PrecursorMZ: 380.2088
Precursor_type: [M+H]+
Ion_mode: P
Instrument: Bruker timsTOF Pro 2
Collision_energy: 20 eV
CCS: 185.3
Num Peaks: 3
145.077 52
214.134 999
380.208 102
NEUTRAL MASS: 379.2008
PRECURSOR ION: C21H26N5O2+
FRAGMENTS: 214.134 C13H16N3+, 145.077 C9H9N2+
FORMULA: C21H25N5O2
RDBE: 12
GROUPS: amide; tertiary amine; benzene ring; pyridine; pyrrolidine; imidazole
SMILES: CC(=O)NCc1cc(OC2CCN(Cc3nc4ccccc4n3C)C2)ccn1
